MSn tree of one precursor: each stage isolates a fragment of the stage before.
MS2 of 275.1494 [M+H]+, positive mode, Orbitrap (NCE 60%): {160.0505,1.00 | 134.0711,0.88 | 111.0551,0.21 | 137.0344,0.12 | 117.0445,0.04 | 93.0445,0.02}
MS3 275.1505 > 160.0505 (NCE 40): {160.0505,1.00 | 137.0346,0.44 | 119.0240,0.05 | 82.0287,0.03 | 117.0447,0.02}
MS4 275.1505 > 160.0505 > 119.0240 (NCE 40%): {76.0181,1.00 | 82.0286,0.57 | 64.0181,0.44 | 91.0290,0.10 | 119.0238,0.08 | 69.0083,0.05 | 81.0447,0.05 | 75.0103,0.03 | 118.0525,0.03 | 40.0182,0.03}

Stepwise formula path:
C14H19N4O2+ -(C6H13NO)-> C8H6N3O+ -(C2H3N)-> C6H3N2O+
FORMULA: C14H18N4O2
SMILES: CC1(NC(=O)Nc2ccn3ccnc3c2)CCCOC1
